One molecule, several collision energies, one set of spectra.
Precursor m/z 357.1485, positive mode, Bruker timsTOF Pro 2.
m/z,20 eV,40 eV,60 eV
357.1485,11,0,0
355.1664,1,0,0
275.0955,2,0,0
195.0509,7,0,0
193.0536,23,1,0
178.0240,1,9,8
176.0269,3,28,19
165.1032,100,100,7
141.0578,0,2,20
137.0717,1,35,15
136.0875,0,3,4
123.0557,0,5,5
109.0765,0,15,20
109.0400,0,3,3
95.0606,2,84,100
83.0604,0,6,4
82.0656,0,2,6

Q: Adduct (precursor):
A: [M+H]+
Q: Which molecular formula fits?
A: C19H21ClN4O
Q: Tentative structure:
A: Cn1cc(C2OCCCC2NCc2cc(Cl)cc3cccnc23)cn1
